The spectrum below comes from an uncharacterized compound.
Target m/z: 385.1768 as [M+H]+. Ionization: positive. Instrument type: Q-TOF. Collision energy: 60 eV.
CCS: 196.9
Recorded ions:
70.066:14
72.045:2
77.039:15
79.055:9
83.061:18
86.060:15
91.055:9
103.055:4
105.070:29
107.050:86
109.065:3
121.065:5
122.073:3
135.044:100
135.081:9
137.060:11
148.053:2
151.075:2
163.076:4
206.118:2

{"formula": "C21H24N2O5", "smiles": "COc1ccc2c(c1)OCCN(C(C)C(=O)NCc1ccc(C(=O)O)cc1)C2", "name": "4-{[2-(8-methoxy-2,3,4,5-tetrahydro-1,4-benzoxazepin-4-yl)propanamido]methyl}benzoic acid"}
